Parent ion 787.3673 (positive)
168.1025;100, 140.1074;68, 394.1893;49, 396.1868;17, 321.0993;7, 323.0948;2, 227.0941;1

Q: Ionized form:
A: [2M+H]+
Q: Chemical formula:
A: C20H28ClN3O3
Q: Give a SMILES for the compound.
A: CCN(CC)C(=O)c1ccc(NC(=O)C(C(C)C)N2CCCC2=O)cc1Cl
Q: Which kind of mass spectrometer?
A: Bruker timsTOF Pro 2
Q: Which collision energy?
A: 40 eV
Q: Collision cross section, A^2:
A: 277.7
